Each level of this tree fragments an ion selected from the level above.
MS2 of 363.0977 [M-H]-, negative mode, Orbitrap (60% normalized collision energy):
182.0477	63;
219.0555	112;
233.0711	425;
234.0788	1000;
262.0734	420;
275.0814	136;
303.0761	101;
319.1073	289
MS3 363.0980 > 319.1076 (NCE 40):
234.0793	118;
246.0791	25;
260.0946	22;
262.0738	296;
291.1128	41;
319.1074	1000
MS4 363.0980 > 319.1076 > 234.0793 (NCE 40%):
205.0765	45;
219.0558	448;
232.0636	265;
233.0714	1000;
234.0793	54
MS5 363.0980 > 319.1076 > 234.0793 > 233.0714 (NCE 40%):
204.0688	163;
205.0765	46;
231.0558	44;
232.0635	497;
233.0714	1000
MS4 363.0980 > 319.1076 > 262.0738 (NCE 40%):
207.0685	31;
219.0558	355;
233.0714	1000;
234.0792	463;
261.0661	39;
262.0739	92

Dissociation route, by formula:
C20H15N2O5- -(CO2)-> C19H15N2O3- -(C4H5O2)-> C15H10N2O- -(H)-> C15H9N2O-
C20H15N2O5- -(CO2)-> C19H15N2O3- -(C3H5O)-> C16H10N2O2-
Question: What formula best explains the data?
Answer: C20H16N2O5
Question: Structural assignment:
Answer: c12cc3n(c(=O)c1COC(=O)C2(O)CC)Cc1cc2c(O)cccc2nc1-3
Question: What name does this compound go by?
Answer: 10-Hydroxycamptothecin
